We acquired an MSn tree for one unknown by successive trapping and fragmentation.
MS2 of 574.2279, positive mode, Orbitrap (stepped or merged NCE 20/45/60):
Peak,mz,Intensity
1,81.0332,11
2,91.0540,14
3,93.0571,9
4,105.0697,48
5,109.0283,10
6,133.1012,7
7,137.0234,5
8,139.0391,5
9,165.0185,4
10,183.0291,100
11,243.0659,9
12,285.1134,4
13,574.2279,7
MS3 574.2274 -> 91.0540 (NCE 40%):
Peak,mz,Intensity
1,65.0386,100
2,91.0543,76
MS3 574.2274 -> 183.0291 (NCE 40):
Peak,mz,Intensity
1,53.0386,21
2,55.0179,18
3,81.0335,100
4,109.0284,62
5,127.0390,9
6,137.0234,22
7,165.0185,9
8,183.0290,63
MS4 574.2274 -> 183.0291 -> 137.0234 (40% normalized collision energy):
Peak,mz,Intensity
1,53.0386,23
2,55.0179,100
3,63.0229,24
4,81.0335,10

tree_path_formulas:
C33H36NO6S+ -(C26H29NO6S)-> C7H7+
Precursor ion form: [M+H]+
Molecular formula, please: C33H35NO6S
Best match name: TW-37
Resolved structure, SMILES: C(=O)(Nc1ccc(S(=O)(=O)c2ccccc2C(C)(C)C)cc1)c1cc(Cc2ccccc2C(C)C)c(O)c(O)c1O
